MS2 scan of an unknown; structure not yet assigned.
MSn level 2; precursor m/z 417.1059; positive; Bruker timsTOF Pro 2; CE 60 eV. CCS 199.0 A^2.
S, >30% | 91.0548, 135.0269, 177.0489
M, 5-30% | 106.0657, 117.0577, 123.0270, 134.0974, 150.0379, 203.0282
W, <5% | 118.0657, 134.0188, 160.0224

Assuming [M+H]+, what neutral mass results? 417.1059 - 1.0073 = 416.0986 Da.
250 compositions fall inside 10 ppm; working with C19H20N4O3S2 (+2.3 ppm; RDBE 12).
Fragment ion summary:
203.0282 C10H7N2OS+, loss of C9H14N2O2S
177.0489 C9H9N2S+, loss of C10H12N2O3S
150.0379 C8H8NS+, loss of C11H13N3O3S
106.0657 C7H8N+, loss of C12H13N3O3S2
91.0548 C7H7+, loss of C12H14N4O3S2; benzyl/tropylium
Interpreted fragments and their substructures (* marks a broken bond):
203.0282 *C(=O)Nc1ncc(-c2ccccc2)s1
177.0489 *Nc1ncc(-c2ccccc2)s1
106.0657 *NCc1ccc(*)cc1
91.0548 *Cc1ccc(*)cc1
The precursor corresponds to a C19H20N4O3S2 species with structure CN(C)S(=O)(=O)c1ccc(CNC(=O)Nc2ncc(-c3ccccc3)s2)cc1.
